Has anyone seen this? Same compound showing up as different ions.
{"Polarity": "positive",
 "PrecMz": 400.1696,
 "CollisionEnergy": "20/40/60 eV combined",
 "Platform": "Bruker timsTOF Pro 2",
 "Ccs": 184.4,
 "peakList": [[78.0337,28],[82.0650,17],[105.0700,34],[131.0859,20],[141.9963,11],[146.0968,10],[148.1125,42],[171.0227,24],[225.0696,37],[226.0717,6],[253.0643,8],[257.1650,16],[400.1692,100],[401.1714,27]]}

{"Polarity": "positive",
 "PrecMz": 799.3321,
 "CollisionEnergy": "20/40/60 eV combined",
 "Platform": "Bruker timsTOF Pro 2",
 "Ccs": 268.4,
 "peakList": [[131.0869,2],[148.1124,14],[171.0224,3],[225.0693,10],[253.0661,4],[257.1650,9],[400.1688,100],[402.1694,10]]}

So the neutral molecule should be 399.1623 from 400.1696 as [M+H]+, 399.1624 from 799.3321 as [2M+H]+.
Q: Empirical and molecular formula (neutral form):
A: C21H25N3O3S
Q: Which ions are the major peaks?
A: from the [M+H]+ precursor, 148.1125 C10H14N+; 131.0859 C10H11+; 105.0700 C8H9+; 82.0650 C5H8N+; 78.0337 C5H4N+
Q: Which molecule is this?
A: 2-[1-(pyridine-3-sulfonyl)piperidine-4-carbonyl]-2,3,4,5-tetrahydro-1H-2-benzazepine
Q: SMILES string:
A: N1(C(=O)C2CCN(S(=O)(=O)c3cccnc3)CC2)CCCc2ccccc2C1
